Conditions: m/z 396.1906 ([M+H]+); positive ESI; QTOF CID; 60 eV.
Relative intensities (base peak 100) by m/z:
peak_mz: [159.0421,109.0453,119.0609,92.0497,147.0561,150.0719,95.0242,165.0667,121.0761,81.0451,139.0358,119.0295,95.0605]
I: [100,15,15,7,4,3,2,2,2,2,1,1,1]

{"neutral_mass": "395.1821", "precursor_ion": "C20H25F3N3O2+", "fragments": "159.0421 C8H6F3+, 119.0609 C7H7N2+, 109.0453 C7H6F+", "formula": "C20H24F3N3O2", "rdbe": "9", "groups": "amide; benzene ring; pyrazole; trifluoromethyl", "smiles": "CC(C)n1nccc1C1OCCC1C(=O)N(C)Cc1ccccc1C(F)(F)F"}
